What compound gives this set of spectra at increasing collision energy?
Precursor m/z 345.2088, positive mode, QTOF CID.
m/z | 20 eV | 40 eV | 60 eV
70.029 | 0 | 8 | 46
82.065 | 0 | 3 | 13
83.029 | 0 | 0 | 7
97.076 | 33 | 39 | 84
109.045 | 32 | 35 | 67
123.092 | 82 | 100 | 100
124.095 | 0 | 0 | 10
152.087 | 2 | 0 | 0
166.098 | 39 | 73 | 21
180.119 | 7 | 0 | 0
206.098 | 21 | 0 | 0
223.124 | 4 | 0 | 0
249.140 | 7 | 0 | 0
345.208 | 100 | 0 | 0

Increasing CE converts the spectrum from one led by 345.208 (C19H26FN4O+) to one led by 123.092 (C7H11N2+).
1. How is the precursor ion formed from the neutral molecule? [M+H]+
2. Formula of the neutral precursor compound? C19H25FN4O
3. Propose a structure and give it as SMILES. Cc1nn(C)cc1C(C)NC(=O)N(Cc1ccc(F)cc1)CC1CC1
